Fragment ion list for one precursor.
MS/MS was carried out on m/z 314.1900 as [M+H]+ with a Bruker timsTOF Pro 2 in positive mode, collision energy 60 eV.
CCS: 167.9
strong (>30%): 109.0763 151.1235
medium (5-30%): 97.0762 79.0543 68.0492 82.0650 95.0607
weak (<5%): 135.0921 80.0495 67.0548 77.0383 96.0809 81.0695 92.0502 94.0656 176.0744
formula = C15H27N3O2S
smiles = Cc1cc(C)n(CC(C)CNC2CCCC2S(C)(=O)=O)n1
